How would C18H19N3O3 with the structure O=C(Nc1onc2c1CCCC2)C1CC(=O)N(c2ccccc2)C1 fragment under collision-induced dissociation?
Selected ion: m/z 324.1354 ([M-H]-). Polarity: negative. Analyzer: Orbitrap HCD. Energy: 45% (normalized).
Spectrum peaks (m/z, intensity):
strong (>30%): 41.9980 [CNO-] 137.0711 [C7H9N2O-]
medium (5-30%): 66.0342 [C4H4N-] 92.0498 [C6H6N-] 98.0240 [C4H4NO2-] 174.0549 [C10H8NO2-] 186.0554 [C11H8NO2-] 219.0763 [C11H11N2O3-]
